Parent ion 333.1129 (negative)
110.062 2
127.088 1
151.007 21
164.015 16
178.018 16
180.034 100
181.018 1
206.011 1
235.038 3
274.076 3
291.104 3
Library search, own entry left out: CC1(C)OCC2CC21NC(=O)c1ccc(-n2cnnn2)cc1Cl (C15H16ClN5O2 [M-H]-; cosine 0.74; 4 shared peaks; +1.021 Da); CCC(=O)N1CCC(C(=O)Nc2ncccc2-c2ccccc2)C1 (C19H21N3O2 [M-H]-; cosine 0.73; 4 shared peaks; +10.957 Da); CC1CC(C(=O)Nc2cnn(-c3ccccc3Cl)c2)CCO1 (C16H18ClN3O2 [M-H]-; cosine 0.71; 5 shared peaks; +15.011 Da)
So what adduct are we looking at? [M-H]-
State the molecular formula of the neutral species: C16H19ClN4O2
Q: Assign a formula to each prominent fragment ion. 180.034 C8H7ClN3-; 178.018 C8H5ClN3-; 151.007 C7H4ClN2-
What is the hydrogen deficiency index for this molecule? 9
Please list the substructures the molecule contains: amide, benzene ring, imidazole, aryl chloride
Propose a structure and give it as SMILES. c1c(Cl)ccc2[nH]c(CNC(=O)C(CC(=C)C)NC(C)=O)nc12
MS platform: Bruker timsTOF Pro 2
Which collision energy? 40 eV
CCS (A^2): 180.4
